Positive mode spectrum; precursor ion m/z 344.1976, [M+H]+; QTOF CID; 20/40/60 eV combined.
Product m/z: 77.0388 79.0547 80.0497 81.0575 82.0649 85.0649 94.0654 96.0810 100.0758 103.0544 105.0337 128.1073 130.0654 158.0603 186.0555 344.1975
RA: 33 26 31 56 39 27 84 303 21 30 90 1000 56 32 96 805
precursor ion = C19H26N3O3+
fragments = 186.0555 C11H8NO2+, 128.1073 C7H14NO+, 96.0810 C6H10N+
formula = C19H25N3O3
rdbe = 9
smiles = COC1CC(CN(C)C(=O)c2nc(C)oc2-c2ccccc2)N(C)C1
